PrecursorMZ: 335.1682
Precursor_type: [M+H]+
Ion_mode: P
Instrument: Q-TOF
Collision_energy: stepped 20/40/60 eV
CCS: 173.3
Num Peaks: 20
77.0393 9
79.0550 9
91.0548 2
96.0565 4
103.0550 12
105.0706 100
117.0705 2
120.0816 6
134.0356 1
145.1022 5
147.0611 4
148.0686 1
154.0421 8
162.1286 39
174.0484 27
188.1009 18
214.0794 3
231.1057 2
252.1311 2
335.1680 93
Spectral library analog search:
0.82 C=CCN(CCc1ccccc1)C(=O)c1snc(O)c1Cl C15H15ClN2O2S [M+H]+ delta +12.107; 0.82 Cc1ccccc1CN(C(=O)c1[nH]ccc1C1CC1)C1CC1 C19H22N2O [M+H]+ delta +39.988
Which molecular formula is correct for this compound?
C17H20F2N4O
Proposed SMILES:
C=CCN(CCc1ccccc1)C(=O)Nc1ccn(CC(F)F)n1
